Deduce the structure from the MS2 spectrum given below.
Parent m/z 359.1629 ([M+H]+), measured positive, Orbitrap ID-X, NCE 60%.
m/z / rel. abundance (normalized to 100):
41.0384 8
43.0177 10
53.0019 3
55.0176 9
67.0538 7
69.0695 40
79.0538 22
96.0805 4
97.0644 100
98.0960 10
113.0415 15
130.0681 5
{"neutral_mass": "358.1562", "precursor_ion": "C16H27N2O5S+", "fragments": "113.0415 C6H9S+; 98.0960 C6H12N+; 97.0644 C6H9O+; 79.0538 C6H7+; 69.0695 C5H9+", "formula": "C16H26N2O5S", "rdbe": "5", "class": "Carboxylic acids and derivatives / Amino acids, peptides, and analogues", "groups": "carboxylic acid, amide, primary amine, thioether", "name": "Cilastatin", "smiles": "CC1(C)CC1C(=O)NC(=CCCCCSCC(N)C(=O)O)C(=O)O"}
